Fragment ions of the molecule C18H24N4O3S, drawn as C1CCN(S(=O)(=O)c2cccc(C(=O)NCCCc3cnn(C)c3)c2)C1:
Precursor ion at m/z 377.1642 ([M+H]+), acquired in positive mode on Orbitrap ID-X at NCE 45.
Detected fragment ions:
strong (>30%): 238.0534 [C11H12NO3S+] 168.9955 [C7H5O3S+] 121.0284 105.0335 [C7H5O+]
medium (5-30%): 190.0863 162.0913 [C10H12NO+] 120.0207 95.0604 [C5H7N2+] 70.0651 [C4H8N+]
weak (<5%): 174.0915 109.0760 [C6H9N2+] 93.0335
